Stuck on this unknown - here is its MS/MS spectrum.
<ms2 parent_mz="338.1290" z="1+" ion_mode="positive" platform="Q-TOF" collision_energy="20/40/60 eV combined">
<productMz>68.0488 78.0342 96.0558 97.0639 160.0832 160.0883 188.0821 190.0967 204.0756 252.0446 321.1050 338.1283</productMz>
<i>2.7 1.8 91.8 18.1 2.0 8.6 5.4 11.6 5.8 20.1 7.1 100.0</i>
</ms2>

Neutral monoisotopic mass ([M+H]+): 338.1290 - 1.0073 = 337.1217 Da
Mass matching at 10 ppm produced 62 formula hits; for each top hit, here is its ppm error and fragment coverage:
C14H17ClFN7 -0.2 ppm, 99%
C9H14F3N9O2 -1.6 ppm, 100%
C12H13F2N9O +1.8 ppm, 100%
C14H19N5O3S +2.6 ppm, 100%
Tied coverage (C14H19N5O3S / C9H14F3N9O2). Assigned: C14H19N5O3S | +2.6 ppm | RDBE 8
Which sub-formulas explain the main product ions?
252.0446 C10H10N3O3S+, loss of C4H10N2
190.0967 C10H12N3O+, loss of C4H8N2O2S
188.0821 C10H10N3O+, loss of C4H10N2O2S
160.0883 C9H10N3+, loss of C5H10N2O3S
96.0558 C4H6N3+, loss of C10H14N2O3S
Annotated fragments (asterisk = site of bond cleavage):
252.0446 *S(=O)(=O)c1ccc(OCc2ncnn2C)cc1
190.0967 *c1ccc(OCc2ncnn2C)cc1
188.0821 *c1ccc(OCc2ncnn2C)cc1
96.0558 *Cc1ncnn1C
The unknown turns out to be 1-{4-[(1-methyl-1H-1,2,4-triazol-5-yl)methoxy]benzenesulfonyl}pyrrolidin-3-amine; its formula is C14H19N5O3S and its SMILES is Cn1ncnc1COc1ccc(S(=O)(=O)N2CCC(N)C2)cc1.
